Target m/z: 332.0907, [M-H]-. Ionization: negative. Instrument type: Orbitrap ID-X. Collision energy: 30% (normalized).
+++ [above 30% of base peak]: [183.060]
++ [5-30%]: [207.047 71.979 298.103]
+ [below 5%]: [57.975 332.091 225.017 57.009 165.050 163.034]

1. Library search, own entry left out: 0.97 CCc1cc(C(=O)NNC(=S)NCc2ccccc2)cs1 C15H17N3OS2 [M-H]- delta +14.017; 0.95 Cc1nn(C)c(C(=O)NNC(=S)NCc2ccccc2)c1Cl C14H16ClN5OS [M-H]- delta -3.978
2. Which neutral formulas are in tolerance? C10H21FNO8P (-2.7 ppm), C16H19N3OS2 (+3.1 ppm), C11H21ClFNO7 (-3.2 ppm), C15H21ClFNO2S (+4.3 ppm); 38 CHNOPSFCl formulas within 5 ppm
3. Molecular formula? C16H19N3OS2
4. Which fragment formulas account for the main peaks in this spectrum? 207.047 C9H9N3OS-, 183.060 C8H11N2OS-, 71.979 CN2S-, 57.975 CNS-
5. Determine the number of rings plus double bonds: 9
6. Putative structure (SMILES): c1ccc(CNC(=S)NNC(=O)c2csc(C)c2CC)cc1
